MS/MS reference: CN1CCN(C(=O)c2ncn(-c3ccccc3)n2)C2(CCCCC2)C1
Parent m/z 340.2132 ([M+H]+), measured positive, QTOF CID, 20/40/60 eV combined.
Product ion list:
HIGH [over 30%]: m/z 215.094 [C11H11N4O+] / 171.067 [C9H7N4+] / 172.052 [C9H6N3O+] / 340.214 [C19H26N5O+]
MID [5 to 30%]: m/z 246.136 [C12H16N5O+] / 229.110 [C12H13N4O+] / 126.128 [C8H16N+]
LOW [up to 5%]: m/z 77.039 [C6H5+] / 117.045 / 228.125 [C12H14N5+] / 95.086 [C7H11+] / 190.062
Ion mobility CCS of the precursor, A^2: 187.1
